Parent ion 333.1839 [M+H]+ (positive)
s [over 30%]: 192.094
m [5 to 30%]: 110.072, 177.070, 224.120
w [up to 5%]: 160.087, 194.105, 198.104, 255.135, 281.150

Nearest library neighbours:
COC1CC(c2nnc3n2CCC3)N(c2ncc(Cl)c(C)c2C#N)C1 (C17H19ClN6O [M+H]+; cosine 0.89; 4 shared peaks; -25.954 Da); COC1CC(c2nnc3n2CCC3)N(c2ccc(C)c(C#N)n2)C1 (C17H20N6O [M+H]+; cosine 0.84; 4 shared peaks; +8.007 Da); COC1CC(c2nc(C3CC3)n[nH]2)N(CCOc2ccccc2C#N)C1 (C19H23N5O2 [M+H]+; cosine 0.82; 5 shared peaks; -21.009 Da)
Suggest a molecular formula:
C16H21FN6O
What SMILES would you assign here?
CCc1ncnc(N2CC(OC)CC2c2nnc3n2CCC3)c1F
Name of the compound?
4-ethyl-5-fluoro-6-[(2S,4R)-4-methoxy-2-{5H,6H,7H-pyrrolo[2,1-c][1,2,4]triazol-3-yl}pyrrolidin-1-yl]pyrimidine
Which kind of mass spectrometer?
Bruker timsTOF Pro 2
Which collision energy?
40 eV
CCS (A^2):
177.9
